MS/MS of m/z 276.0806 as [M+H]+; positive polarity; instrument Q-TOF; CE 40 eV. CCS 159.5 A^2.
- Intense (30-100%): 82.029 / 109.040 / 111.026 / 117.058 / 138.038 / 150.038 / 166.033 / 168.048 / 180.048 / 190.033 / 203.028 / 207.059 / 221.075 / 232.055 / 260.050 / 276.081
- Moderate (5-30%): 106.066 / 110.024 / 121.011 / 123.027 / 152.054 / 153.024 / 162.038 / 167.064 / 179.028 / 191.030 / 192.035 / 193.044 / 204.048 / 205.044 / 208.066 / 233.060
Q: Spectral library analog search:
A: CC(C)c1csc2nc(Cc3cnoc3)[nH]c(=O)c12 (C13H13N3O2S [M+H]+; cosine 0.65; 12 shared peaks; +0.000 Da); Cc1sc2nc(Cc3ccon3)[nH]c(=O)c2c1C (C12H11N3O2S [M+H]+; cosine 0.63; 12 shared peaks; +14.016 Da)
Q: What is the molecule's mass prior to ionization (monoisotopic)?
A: 275.0728
Q: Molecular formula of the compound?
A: C13H13N3O2S
Q: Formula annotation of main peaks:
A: 260.050 C12H10N3O2S+, 232.055 C11H10N3OS+, 207.059 C10H11N2OS+, 190.033 C10H8NOS+, 82.029 C4H4NO+
Q: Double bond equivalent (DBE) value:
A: 9
Q: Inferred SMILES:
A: CC(C)c1csc2nc(Cc3ccon3)[nH]c(=O)c12
